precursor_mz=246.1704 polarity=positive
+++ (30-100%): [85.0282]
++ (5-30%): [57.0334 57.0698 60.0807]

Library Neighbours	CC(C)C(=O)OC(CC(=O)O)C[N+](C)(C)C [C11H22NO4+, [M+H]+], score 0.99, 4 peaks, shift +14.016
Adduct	[M]+
Formula	C12H24NO4+
Fragments	85.0282 C4H5O2+; 60.0807 C3H10N+; 57.0698 C4H9+; 57.0334 C3H5O+
Diagnostic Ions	85.0282 = acylcarnitine marker; 60.0807 = protonated trimethylamine; 57.0698 = butyl cation
Class	Fatty acid esters
Smiles	CCCCC(=O)OC(CC(=O)O)C[N+](C)(C)C
Name	Valerylcarnitine
Instrument	Orbitrap ID-X
Collision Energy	60% (normalized)
